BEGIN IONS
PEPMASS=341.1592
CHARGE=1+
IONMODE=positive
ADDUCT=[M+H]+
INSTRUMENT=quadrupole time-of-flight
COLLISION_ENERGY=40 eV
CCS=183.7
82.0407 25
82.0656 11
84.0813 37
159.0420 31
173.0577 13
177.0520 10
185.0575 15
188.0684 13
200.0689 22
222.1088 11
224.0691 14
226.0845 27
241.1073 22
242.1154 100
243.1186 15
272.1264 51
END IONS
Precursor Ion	C16H20F3N4O+
Fragments	272.1264 C14H17F3NO+; 242.1154 C13H15F3N+; 226.0845 C12H11F3N+; 159.0420 C8H6F3+; 84.0813 C5H10N+
Formula	C16H19F3N4O
Groups	tertiary amine; benzene ring; morpholine; trifluoromethyl
Smiles	CC1(C)CN(Cc2c[nH]nn2)CC(c2cccc(C(F)(F)F)c2)O1
